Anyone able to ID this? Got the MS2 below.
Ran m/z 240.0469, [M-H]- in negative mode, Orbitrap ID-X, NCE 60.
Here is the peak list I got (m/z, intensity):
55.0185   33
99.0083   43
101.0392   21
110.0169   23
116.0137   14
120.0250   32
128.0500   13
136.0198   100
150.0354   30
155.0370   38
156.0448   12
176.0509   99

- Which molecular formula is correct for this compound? C11H9F2NO3
- Report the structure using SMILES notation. O=C(O)C1CC(=O)N(c2c(F)cccc2F)C1
